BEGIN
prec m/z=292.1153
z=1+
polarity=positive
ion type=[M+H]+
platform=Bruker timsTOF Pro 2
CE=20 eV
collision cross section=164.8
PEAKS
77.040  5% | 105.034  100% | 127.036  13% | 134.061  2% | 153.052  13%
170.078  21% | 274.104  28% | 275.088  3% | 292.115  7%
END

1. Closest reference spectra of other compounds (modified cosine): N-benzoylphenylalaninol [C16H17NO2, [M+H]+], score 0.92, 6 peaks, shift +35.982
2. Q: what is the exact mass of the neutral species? 291.1071
3. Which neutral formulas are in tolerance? C13H16F3NO3 (-0.7 ppm), C9H15F2N7S (+0.9 ppm), C16H15F2NO2 (+3.2 ppm); 30 CHNOPSFCl formulas within 10 ppm
4. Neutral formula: C16H15F2NO2
5. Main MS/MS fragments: 275.088 C16H13F2O2+, 274.104 C16H14F2NO+, 170.078 C9H10F2N+, 153.052 C9H7F2+, 127.036 C7H5F2+
6. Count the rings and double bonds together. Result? 9
7. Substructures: amide; alcohol; benzene ring; aryl fluoride
8. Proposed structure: O=C(NCC(O)Cc1ccc(F)cc1F)c1ccccc1
